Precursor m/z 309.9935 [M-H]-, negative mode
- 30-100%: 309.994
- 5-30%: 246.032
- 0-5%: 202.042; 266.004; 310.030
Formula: C13H10ClNO4S
Rdbe: 9
Groups: carboxylic acid, aniline nitrogen, sulfonamide, benzene ring, aryl chloride
Smiles: O=C(O)c1ccc(S(=O)(=O)Nc2ccc(Cl)cc2)cc1
Instrument: Orbitrap ID-X
Collision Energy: 20% (normalized)
